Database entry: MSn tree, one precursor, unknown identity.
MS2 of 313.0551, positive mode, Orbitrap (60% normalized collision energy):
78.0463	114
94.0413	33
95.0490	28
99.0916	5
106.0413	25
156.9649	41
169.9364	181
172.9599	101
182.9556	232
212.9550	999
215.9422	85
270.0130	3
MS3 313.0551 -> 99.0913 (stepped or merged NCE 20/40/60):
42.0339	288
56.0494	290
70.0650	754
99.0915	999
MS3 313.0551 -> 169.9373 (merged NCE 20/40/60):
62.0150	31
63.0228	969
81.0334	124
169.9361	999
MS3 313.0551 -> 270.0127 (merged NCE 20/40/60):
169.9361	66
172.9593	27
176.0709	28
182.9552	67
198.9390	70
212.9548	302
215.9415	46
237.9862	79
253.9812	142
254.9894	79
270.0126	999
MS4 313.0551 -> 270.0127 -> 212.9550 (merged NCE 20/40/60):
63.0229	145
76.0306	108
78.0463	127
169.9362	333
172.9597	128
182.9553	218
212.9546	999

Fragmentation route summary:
C13H18BrN2O2+ -(C8H7BrO2)-> C5H11N2+
C13H18BrN2O2+ -(C7H15N2O)-> C6H3BrO+
C13H18BrN2O2+ -(C2H5N)-> C11H13BrNO2+ -(C3H7N)-> C8H6BrO2+
adduct: [M+H]+
formula: C13H17BrN2O2
smiles: COc1ccc(Br)cc1C(=O)N1CCN(C)CC1
